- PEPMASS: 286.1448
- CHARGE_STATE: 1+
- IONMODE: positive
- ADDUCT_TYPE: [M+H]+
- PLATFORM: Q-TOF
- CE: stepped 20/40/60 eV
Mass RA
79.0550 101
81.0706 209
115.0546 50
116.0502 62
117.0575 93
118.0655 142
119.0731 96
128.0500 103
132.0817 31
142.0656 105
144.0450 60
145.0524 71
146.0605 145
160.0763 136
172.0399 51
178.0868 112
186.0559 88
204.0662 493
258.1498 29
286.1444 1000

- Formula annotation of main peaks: 204.0662 C11H10NO3+; 146.0605 C9H8NO+; 81.0706 C6H9+
- Which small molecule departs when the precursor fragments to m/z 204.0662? C6H10
- Molecular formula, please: C17H19NO3
- Degree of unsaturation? 9
- Elucidated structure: COC(=O)c1ccc2c(c1)CCN2C(=O)C1CC=CCC1
- Name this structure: methyl 1-(cyclohex-3-ene-1-carbonyl)-2,3-dihydro-1H-indole-5-carboxylate
